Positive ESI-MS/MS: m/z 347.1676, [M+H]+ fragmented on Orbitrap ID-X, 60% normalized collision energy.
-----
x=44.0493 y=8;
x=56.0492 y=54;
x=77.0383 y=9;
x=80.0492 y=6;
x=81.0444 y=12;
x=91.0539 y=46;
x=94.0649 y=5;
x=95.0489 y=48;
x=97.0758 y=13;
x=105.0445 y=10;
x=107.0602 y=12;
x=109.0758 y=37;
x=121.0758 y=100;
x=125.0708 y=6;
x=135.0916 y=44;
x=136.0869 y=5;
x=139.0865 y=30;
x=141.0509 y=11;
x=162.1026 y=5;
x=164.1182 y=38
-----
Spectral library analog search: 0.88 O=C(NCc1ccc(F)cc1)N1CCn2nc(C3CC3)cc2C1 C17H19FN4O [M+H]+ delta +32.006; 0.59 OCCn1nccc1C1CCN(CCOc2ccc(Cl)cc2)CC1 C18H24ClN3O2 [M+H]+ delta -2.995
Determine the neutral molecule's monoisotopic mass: 346.1605
Molecular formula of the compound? C18H20F2N4O
Can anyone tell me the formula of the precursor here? C18H21F2N4O+
Note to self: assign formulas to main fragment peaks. 164.1182 C9H14N3+; 135.0916 C8H11N2+; 121.0758 C7H9N2+; 109.0758 C6H9N2+; 107.0602 C6H7N2+; 91.0539 C7H7+; 81.0444 C4H5N2+; 56.0492 C3H6N+
Total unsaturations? 10
Top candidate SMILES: O=C(NC(c1ccccc1)C(F)F)N1CCn2nc(C3CC3)cc2C1
